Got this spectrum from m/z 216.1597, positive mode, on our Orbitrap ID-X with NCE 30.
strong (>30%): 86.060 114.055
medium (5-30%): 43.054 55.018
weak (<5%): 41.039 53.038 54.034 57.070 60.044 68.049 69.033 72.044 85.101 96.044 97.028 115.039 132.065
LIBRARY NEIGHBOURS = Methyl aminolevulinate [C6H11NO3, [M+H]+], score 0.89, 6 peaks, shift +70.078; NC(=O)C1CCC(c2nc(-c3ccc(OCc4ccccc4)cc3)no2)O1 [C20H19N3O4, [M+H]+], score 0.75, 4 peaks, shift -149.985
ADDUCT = [M+H]+
CANDIDATE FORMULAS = C11H21NO3 (+1.3 ppm)
FORMULA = C11H21NO3
FRAGMENTS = 114.055 C5H8NO2+; 86.060 C4H8NO+; 68.049 C4H6N+; 55.018 C3H3O+; 43.054 C3H7+
DIAGNOSTIC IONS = 57.070 = butyl cation
GROUPS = ester; ketone; primary amine
SMILES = NCC(=O)CCC(=O)OCCCCCC
NAME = Hexaminolevulinate
